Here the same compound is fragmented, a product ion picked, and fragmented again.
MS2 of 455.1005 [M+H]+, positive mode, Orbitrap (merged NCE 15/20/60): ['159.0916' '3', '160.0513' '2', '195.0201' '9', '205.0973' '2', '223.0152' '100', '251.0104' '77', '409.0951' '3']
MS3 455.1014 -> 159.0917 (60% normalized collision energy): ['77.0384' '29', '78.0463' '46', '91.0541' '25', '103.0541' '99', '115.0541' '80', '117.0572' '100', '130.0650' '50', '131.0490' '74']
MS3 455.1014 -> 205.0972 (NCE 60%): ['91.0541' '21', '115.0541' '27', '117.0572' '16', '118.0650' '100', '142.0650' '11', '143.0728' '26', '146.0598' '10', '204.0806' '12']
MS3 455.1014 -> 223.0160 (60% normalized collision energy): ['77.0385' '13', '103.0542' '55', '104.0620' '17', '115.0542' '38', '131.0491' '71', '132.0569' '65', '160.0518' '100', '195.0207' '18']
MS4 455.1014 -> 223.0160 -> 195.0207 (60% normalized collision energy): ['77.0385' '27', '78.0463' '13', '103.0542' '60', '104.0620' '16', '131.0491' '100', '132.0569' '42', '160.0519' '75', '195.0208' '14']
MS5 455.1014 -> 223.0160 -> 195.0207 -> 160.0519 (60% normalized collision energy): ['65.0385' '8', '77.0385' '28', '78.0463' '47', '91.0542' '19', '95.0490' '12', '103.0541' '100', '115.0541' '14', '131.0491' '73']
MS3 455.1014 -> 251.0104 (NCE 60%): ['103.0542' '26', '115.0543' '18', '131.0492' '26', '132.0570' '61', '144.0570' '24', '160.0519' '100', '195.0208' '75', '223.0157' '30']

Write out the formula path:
C23H20ClN2O6+ -(C13H9ClO6)-> C10H11N2+
C23H20ClN2O6+ -(C12H7ClO4)-> C11H13N2O2+
C23H20ClN2O6+ -(C12H12N2O3)-> C11H8ClO3+ -(CO)-> C10H8ClO2+ -(Cl)-> C10H8O2+
C23H20ClN2O6+ -(C11H12N2O2)-> C12H8ClO4+
Anyone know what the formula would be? C23H19ClN2O6. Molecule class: Organic acids and derivatives > Carboxylic acids and derivatives. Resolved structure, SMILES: Cc1c(CC(=O)NC(Cc2c[nH]c3ccccc23)C(=O)O)c(=O)oc2cc(O)c(Cl)cc12.
